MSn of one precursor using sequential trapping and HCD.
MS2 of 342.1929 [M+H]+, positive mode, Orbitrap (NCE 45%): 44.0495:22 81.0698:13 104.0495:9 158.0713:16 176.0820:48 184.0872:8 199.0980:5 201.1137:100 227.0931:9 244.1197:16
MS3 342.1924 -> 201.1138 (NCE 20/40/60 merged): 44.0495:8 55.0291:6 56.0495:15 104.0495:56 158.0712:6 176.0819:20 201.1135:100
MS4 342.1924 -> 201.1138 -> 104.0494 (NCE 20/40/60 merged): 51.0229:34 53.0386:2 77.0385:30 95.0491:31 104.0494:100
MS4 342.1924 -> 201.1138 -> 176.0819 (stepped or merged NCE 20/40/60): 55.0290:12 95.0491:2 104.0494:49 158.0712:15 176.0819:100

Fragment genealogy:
C18H24N5O2+ -(C7H11NO2)-> C11H13N4+ -(C4H7N3)-> C7H6N+
FORMULA	C18H23N5O2
SMILES	O=C(NC1CCC(O)CC1)N1CCn2c(nnc2-c2ccccc2)C1
